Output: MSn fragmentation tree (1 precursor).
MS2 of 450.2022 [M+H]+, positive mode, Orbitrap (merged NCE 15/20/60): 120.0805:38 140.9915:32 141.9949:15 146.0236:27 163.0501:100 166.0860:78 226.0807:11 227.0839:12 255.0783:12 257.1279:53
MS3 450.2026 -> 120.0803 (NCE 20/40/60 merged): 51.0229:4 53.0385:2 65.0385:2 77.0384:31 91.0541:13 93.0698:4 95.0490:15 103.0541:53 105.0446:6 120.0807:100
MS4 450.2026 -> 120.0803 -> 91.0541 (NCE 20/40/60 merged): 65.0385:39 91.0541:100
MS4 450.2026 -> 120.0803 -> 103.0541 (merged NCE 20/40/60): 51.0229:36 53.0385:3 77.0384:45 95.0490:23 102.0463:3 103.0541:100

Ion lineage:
C25H28N3O5+ -(C17H18N2O5)-> C8H10N+ -(CH3N)-> C7H7+
C25H28N3O5+ -(C17H18N2O5)-> C8H10N+ -(H3N)-> C8H7+
Formula: C25H27N3O5
Smiles: O=C(NC(Cc1ccccc1)C(=O)O)C1CCC(Cn2c(=O)[nH]c3ccccc3c2=O)CC1
